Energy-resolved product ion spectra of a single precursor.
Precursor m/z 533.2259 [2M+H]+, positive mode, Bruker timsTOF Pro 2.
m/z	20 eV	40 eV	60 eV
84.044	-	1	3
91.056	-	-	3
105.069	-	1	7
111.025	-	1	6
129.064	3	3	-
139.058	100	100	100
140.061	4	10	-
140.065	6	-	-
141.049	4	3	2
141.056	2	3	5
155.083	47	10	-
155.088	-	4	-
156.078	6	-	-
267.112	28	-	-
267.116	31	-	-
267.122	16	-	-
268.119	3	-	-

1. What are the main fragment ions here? 267.116 C13H19N2O2S+; 139.058 C8H11S+
2. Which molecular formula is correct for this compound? C13H18N2O2S
3. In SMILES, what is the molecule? Cc1cc(C(C)NC(=O)C2CNC(=O)C2)c(C)s1
